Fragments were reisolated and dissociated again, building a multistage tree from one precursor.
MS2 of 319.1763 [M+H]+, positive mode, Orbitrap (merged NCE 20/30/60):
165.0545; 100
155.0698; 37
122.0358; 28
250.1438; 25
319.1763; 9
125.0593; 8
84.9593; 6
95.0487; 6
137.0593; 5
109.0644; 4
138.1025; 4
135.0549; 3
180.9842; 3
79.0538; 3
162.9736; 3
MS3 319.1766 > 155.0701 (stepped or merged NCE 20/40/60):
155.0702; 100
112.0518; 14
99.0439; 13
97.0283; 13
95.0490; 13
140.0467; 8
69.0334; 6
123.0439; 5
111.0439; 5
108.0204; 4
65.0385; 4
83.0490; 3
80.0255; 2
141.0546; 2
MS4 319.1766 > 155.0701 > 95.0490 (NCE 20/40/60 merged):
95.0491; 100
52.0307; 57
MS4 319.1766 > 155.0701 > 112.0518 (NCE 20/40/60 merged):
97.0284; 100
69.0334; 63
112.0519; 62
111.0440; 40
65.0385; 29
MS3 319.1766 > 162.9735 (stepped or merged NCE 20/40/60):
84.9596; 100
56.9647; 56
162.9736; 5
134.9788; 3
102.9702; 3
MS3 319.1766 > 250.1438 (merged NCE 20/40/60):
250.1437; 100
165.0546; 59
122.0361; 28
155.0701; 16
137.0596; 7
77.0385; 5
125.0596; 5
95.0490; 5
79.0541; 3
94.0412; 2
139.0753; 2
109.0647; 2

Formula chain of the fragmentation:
C16H23N4O3+ -(C2H3N3)-> C14H20NO3+
Molecular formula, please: C16H22N4O3. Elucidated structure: COc1cc(OC)cc(C(=O)NC(Cn2nccn2)C(C)C)c1.
